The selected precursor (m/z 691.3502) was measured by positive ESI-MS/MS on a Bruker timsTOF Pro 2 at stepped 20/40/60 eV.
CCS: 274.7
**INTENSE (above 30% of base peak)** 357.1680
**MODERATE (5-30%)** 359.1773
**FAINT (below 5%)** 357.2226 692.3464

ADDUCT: [2M+Na]+
NEUTRAL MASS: 334.1794
FORMULA: C20H22N4O
